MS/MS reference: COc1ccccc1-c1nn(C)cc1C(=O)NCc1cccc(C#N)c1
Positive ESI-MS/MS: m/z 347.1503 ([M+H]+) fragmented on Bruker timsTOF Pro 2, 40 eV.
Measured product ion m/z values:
m/z (Th), Intensity, Annotation
200.059, 100.0, C11H8N2O2+
215.082, 63.2, C12H11N2O2+
174.079, 32.1, C10H10N2O+
187.087, 23.4, C11H11N2O+
189.103, 17.9, C11H13N2O+
116.050, 11.9, C8H6N+
159.092, 6.8, C10H11N2+
146.060, 5.9, 
160.076, 5.0, 
172.064, 3.4, C10H8N2O+
118.065, 3.2, C8H8N+
170.061, 2.9, C11H8NO+
